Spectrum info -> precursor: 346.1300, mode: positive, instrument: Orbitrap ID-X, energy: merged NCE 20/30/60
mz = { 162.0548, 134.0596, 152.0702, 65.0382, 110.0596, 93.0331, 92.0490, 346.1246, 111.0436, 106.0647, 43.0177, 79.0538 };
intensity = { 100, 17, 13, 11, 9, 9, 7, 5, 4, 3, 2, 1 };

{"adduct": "[M+H]+", "formula": "C19H15N5O2", "smiles": "CC(=O)Nc1cccc(-c2nc(-c3cccc(-c4ccn[nH]4)c3)no2)c1", "name": "N-(3-{3-[3-(1H-PYRAZOL-5-YL)PHENYL]-1,2,4-OXADIAZOL-5-YL}PHENYL)ACETAMIDE"}
